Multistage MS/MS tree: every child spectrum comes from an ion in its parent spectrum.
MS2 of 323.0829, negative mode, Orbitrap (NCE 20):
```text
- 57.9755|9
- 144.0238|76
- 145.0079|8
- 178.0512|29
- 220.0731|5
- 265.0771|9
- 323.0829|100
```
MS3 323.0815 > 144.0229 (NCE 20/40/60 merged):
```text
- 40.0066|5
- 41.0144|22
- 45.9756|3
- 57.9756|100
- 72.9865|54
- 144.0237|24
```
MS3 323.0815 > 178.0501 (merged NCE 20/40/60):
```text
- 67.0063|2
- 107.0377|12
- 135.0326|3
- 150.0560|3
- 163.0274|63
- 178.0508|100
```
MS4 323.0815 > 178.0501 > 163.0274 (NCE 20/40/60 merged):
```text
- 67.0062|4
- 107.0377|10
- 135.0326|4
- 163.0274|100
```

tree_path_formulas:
C13H15N4O4S- -(C9H9NO3)-> C4H6N3OS-
C13H15N4O4S- -(C4H7N3OS)-> C9H8NO3- -(CH3)-> C8H5NO3-
Question: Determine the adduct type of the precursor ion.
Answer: [M-H]-
Question: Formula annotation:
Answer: C13H16N4O4S
Question: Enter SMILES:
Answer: COCc1nnc(NC(=O)Cn2cc(OC)c(=O)cc2C)s1
